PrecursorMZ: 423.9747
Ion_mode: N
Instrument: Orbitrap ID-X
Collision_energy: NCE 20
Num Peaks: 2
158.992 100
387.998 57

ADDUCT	[M+Cl]-
FORMULA	C16H14Cl2FNO3S
SMILES	c1(Cl)cccc(NC(=O)CCCS(=O)(=O)c2ccc(F)cc2)c1Cl
